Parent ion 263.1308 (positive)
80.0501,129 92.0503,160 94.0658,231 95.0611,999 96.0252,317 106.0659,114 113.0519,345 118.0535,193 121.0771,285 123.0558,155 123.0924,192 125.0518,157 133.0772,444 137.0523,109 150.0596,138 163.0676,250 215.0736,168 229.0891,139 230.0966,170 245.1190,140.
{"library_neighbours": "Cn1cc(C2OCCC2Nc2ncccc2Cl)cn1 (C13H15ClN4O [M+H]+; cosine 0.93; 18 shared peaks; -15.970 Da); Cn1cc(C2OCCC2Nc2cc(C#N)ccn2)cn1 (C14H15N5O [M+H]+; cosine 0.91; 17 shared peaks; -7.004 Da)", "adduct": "[M+H]+", "candidate_formulas": "C5H17ClF2N8 (+0.9 ppm), C13H15FN4O (+2.0 ppm), C16H14N4 (+6.4 ppm), C14H24Cl2 (-7.6 ppm); 15 CHNOPSFCl formulas within 10 ppm", "formula": "C13H15FN4O", "fragments": "230.0966 C12H11FN4+, 215.0736 C11H8FN4+, 163.0676 C9H8FN2+, 113.0519 C5H6FN2+, 96.0252 C5H3FN+", "smiles": "Cn1cc(C2OCCC2Nc2ncccc2F)cn1", "instrument": "Bruker timsTOF Pro 2", "collision_energy": "40 eV", "ccs": "156.3"}
